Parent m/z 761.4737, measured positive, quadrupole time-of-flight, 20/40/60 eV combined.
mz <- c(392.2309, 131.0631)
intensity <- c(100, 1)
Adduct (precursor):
[2M+Na]+
State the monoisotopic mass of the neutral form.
369.2416
Which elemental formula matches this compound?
C22H31N3O2
